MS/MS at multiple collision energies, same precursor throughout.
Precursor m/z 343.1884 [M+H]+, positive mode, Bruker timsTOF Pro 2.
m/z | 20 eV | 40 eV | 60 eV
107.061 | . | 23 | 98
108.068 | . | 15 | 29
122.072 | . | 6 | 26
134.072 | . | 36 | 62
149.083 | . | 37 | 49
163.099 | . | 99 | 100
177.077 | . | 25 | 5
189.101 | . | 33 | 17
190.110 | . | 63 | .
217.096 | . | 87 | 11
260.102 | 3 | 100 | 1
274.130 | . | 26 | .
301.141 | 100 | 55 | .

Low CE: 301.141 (C14H17N6O2+) most intense. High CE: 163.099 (C8H11N4+) most intense.
- Exercise: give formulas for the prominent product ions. 301.141 C14H17N6O2+, 260.102 C11H12N6O2+, 177.077 C8H9N4O+, 163.099 C8H11N4+
- MolecularFormula: C17H22N6O2
- Which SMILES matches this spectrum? C=CCn1c(=O)c2c(nc(-n3nc(C)cc3C)n2C(C)C)n(C)c1=O
